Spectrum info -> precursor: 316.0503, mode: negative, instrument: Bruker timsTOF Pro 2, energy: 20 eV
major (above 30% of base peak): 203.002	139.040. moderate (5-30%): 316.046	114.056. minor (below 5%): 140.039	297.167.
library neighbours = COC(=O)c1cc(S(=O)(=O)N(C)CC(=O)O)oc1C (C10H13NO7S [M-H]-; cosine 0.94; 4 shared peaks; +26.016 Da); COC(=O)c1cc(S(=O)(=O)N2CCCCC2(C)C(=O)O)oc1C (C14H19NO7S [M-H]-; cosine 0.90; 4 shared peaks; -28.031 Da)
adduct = [M-H]-
formula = C12H15NO7S
groups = carboxylic acid; ester; methoxy; sulfonamide; pyrrolidine; furan
name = 1-{[4-(methoxycarbonyl)-5-methylfuran-2-yl]sulfonyl}pyrrolidine-2-carboxylic acid
smiles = COC(=O)c1cc(S(=O)(=O)N2CCCC2C(=O)O)oc1C
